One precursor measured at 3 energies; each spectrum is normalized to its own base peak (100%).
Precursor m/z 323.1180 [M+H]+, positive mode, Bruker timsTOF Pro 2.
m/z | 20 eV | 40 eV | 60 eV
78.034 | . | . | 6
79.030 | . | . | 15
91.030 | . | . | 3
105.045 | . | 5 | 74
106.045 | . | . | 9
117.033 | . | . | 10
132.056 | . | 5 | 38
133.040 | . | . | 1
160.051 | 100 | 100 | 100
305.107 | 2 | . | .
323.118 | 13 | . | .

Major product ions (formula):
160.051 C8H6N3O+; 132.056 C7H6N3+
Chemical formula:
C14H18N4O3S
Molecular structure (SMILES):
Cc1nn2cccnc2c1C(=O)NCC1(S(C)(=O)=O)CCC1
